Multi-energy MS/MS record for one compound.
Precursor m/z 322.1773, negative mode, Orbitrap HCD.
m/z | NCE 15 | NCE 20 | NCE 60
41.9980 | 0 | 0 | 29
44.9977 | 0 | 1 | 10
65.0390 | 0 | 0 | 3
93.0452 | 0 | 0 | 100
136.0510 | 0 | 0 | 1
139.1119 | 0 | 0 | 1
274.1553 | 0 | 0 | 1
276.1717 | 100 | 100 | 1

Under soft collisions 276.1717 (C15H22N3O2-) leads; under hard collisions 93.0452 (C5H5N2-) leads.
ADDUCT: [M+HCOO]-
FORMULA: C15H23N3O2
SMILES: Cc1nnccc1C(=O)NC1(CO)CCCCCCC1
